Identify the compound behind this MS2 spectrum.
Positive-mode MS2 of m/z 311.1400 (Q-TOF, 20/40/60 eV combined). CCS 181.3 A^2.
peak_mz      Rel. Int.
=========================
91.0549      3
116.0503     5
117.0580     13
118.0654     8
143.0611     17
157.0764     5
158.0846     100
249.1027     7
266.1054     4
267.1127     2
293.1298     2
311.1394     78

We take [M+H]+, so the intact neutral weighs 311.1400 - 1.0073 = 310.1327 Da.
10 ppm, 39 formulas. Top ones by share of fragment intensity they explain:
C15H19FN2O4 -0.5 ppm, 100%
C11H18N8OS +1.0 ppm, 100%
C18H18N2O3 +3.2 ppm, 100%
Result: C18H18N2O3 (+3.2 ppm, RDBE 11). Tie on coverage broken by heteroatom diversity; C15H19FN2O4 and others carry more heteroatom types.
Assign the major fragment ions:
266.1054 C16H14N2O2+, loss of C2H5O
249.1027 C16H13N2O+, loss of C2H6O2
158.0846 C10H10N2+, loss of C8H9O3
157.0764 C10H9N2+, loss of C8H10O3
143.0611 C9H7N2+, loss of C9H12O3
91.0549 C7H7+, loss of C11H12N2O3
Likely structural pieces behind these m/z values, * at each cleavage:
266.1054 *Oc1ccc(OCc2nc(C)c3ccccc3n2)cc1
249.1027 *c1ccc(OCc2nc(C)c3ccccc3n2)cc1
158.0846 *Cc1nc(C)c2ccccc2n1
157.0764 *Cc1nc(C)c2ccccc2n1
Structure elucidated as Cc1nc(COc2ccc(OCCO)cc2)nc2ccccc12; its formula is C18H18N2O3.
